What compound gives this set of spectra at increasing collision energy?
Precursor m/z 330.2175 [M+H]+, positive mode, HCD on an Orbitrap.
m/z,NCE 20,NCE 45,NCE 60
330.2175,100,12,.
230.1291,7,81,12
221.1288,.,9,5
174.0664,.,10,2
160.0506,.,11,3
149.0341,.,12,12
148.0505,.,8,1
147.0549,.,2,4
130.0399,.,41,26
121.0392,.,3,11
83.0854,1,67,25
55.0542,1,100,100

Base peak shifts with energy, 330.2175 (C19H28N3O2+) first, then 55.0542 (C4H7+) at the top of the ramp.
{"fragments": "230.1291 C13H16N3O+; 174.0664 C9H8N3O+; 160.0506 C8H6N3O+; 130.0399 C7H4N3+; 121.0392 C6H5N2O+; 83.0854 C6H11+; 55.0542 C4H7+", "formula": "C19H27N3O2", "smiles": "CC(C)CC1COC(c2cccc(C3=NC(CC(C)C)CO3)n2)=N1"}
